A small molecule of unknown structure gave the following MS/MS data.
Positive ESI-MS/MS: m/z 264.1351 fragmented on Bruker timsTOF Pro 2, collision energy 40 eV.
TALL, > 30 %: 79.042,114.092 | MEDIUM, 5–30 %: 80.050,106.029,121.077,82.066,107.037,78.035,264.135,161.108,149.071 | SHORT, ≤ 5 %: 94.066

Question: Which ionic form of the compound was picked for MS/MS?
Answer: [M+H]+
Question: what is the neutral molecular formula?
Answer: C13H17N3O3
Question: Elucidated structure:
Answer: COCC1(C(N)=O)CCCN1C(=O)c1ccncc1
